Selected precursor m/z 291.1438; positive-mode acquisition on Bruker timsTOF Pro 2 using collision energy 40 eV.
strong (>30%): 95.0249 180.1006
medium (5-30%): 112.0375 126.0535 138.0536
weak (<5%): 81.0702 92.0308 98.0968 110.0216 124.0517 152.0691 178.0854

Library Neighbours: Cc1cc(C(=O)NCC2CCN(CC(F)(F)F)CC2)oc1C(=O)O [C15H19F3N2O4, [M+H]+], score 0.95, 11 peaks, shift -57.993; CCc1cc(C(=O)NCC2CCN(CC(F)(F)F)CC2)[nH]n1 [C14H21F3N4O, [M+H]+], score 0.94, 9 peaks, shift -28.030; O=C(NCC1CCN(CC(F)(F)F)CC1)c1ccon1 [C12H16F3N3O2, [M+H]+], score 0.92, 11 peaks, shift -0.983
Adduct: [M+H]+
Formula: C12H17F3N4O
Fragments: 180.1006 C8H13F3N+; 138.0536 C5H7F3N+; 126.0535 C4H7F3N+; 112.0375 C3H5F3N+; 95.0249 C4H3N2O+
Smiles: O=C(NCC1CCN(CC(F)(F)F)CC1)c1cc[nH]n1
Name: N-{[1-(2,2,2-trifluoroethyl)piperidin-4-yl]methyl}-1H-pyrazole-3-carboxamide
